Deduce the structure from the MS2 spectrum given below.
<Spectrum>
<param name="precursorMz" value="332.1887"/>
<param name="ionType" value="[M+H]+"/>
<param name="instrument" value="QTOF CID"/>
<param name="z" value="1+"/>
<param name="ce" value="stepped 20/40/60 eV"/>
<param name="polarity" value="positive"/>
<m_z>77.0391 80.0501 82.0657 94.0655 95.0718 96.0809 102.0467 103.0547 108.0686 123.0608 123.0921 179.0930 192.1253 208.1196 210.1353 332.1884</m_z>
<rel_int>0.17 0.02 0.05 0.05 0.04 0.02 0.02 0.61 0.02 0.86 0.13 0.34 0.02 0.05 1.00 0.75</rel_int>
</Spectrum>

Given [M+H]+, one obtains M = 332.1887 - 1.0073 = 331.1814 Da.
formula_candidates=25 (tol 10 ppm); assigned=C17H22FN5O; error=+1.8 ppm; rdbe=9
MS2 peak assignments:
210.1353 C9H16N5O+, loss of C8H7F
208.1196 C9H14N5O+, loss of C8H9F
179.0930 C8H11N4O+, loss of C9H12FN
123.0608 C8H8F+, loss of C9H15N5O
103.0547 C8H7+, loss of C9H16FN5O
82.0657 C5H8N+, loss of C12H15FN4O
77.0391 C6H5+, loss of C11H18FN5O; phenyl
All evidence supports C17H22FN5O with the connectivity CNC(=O)c1nc(C2CCN(C(C)c3ccccc3F)CC2)n[nH]1.
